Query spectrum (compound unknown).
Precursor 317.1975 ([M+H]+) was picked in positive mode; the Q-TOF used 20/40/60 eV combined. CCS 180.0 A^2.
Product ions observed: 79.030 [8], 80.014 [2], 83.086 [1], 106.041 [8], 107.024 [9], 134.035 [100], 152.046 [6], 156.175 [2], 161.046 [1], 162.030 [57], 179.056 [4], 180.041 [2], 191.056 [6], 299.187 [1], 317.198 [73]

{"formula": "C17H24N4O2", "smiles": "O=c1[nH]c2ccc(C(=O)N3CCCCCC3CC(C)C)nc2[nH]1"}
